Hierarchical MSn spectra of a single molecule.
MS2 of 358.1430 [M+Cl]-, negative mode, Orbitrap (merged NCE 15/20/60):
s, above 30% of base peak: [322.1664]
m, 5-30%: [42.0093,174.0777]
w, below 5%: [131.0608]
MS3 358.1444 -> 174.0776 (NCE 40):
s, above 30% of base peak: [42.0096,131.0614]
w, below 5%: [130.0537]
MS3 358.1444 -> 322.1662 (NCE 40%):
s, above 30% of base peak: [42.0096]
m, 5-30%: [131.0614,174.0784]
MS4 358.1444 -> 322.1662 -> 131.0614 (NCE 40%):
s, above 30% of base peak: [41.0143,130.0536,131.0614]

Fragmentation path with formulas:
C18H21ClN5O- -(C10H13ClO)-> C8H8N5-
C18H21ClN5O- -(ClH)-> C18H20N5O-
Question: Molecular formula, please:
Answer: C18H21N5O
Question: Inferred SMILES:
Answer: c1(C)ccc(-n2nnnc2NCC(O)c2cc(C)cc(C)c2)cc1
